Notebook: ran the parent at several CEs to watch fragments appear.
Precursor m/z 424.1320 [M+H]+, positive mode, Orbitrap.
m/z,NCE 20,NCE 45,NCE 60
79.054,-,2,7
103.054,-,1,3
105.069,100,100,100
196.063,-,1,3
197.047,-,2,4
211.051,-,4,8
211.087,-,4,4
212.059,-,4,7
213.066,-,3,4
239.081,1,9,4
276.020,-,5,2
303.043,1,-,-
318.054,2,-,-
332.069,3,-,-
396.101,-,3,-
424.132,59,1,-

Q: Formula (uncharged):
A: C22H21N3O4S
Q: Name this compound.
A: 11-ethyl-N-(3-methylbenzyl)-10-oxo-10,11-dihydropyrido[3,2-b][1,4]benzoxazepine-8-sulfonamide
Q: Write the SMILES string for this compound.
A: CCN1C(=O)c2cc(S(=O)(=O)NCc3cccc(C)c3)ccc2Oc2cccnc21
